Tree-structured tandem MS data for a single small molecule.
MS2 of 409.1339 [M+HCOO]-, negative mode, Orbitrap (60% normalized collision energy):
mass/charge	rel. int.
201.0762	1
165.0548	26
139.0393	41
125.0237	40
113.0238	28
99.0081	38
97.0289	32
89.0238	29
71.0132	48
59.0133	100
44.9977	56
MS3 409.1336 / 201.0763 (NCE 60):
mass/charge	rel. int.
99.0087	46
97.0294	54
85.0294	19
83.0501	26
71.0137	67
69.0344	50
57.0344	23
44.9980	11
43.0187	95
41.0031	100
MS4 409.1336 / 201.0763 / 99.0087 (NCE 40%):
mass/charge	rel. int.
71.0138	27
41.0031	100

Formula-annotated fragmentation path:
C16H25O12-, minus C7H12O7 gives C9H13O5-, minus C5H10O2 gives C4H3O3-
Formula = C15H24O10
Class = Prenol lipids / Terpene glycosides
Smiles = CC1(O)CC(O)C2(O)C=COC(OC3OC(CO)C(O)C(O)C3O)C12
Name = Harpagide
Reported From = Scrophularia ningpoensis, Harpagophytum procumbens and 72 more
